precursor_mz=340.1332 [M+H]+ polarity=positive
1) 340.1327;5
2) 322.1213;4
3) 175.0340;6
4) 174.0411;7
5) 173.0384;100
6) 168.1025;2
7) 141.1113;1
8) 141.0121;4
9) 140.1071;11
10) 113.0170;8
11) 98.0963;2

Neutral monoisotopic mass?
339.1253
Elemental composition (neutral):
C15H21N3O4S
Key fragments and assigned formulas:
322.1213 C15H20N3O3S+; 141.0121 C5H5N2OS+; 140.1071 C8H14NO+; 113.0170 C4H5N2S+
Which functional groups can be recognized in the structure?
ester, amide, methoxy, thiazole
Assigned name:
methyl 2-[2-(2-cyclopentyl-2-acetamidoacetamido)-1,3-thiazol-4-yl]acetate
Proposed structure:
COC(=O)Cc1csc(NC(=O)C(NC(C)=O)C2CCCC2)n1
Which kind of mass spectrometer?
Bruker timsTOF Pro 2
CE:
20 eV
CCS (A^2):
182.6
